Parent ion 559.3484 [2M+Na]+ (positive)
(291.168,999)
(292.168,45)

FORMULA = C14H24N2O3
INSTRUMENT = Bruker timsTOF Pro 2
COLLISION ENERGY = 20 eV
CCS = 246.8
